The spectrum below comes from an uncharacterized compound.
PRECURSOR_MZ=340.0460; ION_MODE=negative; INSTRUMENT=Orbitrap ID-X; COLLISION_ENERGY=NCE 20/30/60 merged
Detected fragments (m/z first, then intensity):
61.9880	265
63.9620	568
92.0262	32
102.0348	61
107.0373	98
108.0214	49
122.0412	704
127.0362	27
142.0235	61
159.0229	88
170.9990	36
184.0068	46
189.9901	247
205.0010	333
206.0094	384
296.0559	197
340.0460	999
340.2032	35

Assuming [M-H]-, what neutral mass results? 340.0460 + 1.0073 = 341.0533 Da.
Neutral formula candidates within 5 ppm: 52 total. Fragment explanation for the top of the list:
C15H13F2NO4S -0.2 ppm, 97%
C8H13F2N7O2S2 -2.2 ppm, 92%
C9H14F2N5O3PS +2.9 ppm, 100%
Fragment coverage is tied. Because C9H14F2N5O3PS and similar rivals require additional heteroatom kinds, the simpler C15H13F2NO4S is chosen (-0.2 ppm; RDBE 9).
Assigned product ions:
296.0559 C14H12F2NO2S-, loss of carbon dioxide (CO2)
206.0094 C7H6F2NO2S-, loss of C8H6O2
205.0010 C7H5F2NO2S-, loss of C8H7O2
189.9901 C7H4F2O2S-, loss of C8H8NO2
184.0068 C7H6NO3S-, loss of C8H6F2O
102.0348 C7H4N-, loss of C8H8F2O4S
92.0262 C6H4O-, loss of C9H8F2NO3S
63.9620 O2S-, loss of C15H12F2NO2
Assign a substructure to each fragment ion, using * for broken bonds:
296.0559 *c1cccc(CNS(=O)(=O)c2ccc(C(F)F)cc2)c1
206.0094 *NS(=O)(=O)c1ccc(C(F)F)cc1
205.0010 *NS(=O)(=O)c1ccc(C(F)F)cc1
189.9901 *S(=O)(=O)c1ccc(C(F)F)cc1
Conclusion: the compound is O=C(O)c1cccc(CNS(=O)(=O)c2ccc(C(F)F)cc2)c1, formula C15H13F2NO4S.
